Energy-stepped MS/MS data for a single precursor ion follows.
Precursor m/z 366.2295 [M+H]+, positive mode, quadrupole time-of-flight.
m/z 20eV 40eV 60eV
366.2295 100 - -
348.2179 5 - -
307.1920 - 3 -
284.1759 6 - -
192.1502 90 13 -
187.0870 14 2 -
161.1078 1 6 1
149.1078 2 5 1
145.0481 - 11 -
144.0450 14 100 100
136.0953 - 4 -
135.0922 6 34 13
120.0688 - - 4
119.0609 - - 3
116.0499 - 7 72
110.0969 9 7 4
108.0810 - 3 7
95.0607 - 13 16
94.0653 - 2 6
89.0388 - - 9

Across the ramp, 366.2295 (C21H28N5O+) is the base peak at the low end and 144.0450 (C9H6NO+) at the high end.
Fragments	192.1502 C11H18N3+; 187.0870 C11H11N2O+; 144.0450 C9H6NO+; 135.0922 C8H11N2+; 116.0499 C8H6N+; 95.0607 C5H7N2+
Formula	C21H27N5O
Smiles	CN(CC1CCCN(C)C1c1cnn(C)c1)C(=O)c1cc2ccccn2c1
